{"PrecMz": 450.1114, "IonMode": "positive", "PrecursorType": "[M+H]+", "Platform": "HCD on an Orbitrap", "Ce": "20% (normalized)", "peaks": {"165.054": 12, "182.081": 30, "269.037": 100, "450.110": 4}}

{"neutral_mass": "449.1045", "candidate_formulas": "C23H19N3O5S (-0.9 ppm), C18H18Cl2FN9 (-1.1 ppm), C17H21ClF5NO5 (+2.9 ppm), C11H23ClF3N3O10 (+3.8 ppm), C17H24ClN3O7S (+4.0 ppm); 148 CHNOPSFCl formulas within 5 ppm", "formula": "C23H19N3O5S", "precursor_ion": "C23H20N3O5S+", "name": "N-{[4-(1,3-benzoxazol-2-yl)-3-hydroxyphenyl]carbamothioyl}-2,6-dimethoxybenzamide", "smiles": "COc1cccc(OC)c1C(=O)NC(=S)Nc1ccc(-c2nc3ccccc3o2)c(O)c1"}
